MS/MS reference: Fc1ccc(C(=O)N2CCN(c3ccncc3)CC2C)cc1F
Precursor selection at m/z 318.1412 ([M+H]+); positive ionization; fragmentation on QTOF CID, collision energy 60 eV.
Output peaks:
HIGH (30-100%): 141.0149 [C7H3F2O+], 113.0201 [C6H3F2+]
MID (5-30%): 93.0578 [C6H7N+], 107.0607 [C6H7N2+], 94.0597, 79.0420 [C5H5N+], 119.0608 [C7H7N2+], 121.0763 [C7H9N2+]
